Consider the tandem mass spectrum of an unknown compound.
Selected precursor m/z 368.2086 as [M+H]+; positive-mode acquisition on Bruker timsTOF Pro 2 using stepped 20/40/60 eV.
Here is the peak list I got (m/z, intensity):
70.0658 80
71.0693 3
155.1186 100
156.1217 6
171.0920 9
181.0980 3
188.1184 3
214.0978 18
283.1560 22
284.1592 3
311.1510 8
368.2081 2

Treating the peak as [M+H]+ leaves a neutral of 368.2086 - 1.0073 = 367.2013 Da.
Elemental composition C20H25N5O2 (+1.4 ppm, RDBE 11), picked from 35 formulas within 10 ppm.
Can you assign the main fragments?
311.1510 C17H19N4O2+, loss of C3H7N
283.1560 C16H19N4O+, loss of C4H7NO
214.0978 C12H12N3O+, loss of C8H14N2O
188.1184 C11H14N3+, loss of C9H12N2O2
181.0980 C9H13N2O2+, loss of C11H13N3
171.0920 C11H11N2+, loss of C9H15N3O2
155.1186 C8H15N2O+, loss of C12H11N3O
70.0658 C4H8N+, loss of C16H18N4O2; pyrrolinium (proline/pyrrolidine immonium)
Bond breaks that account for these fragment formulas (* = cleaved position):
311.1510 *C(=O)C1CCCN1C(=O)NCCc1cnn(-c2ccccc2)c1
283.1560 *C1CCCN1C(=O)NCCc1cnn(-c2ccccc2)c1
214.0978 *C(=O)NCCc1cnn(-c2ccccc2)c1
188.1184 *NCCc1cnn(-c2ccccc2)c1
Formula C20H25N5O2 - structure O=C(NC1CC1)C1CCCN1C(=O)NCCc1cnn(-c2ccccc2)c1.
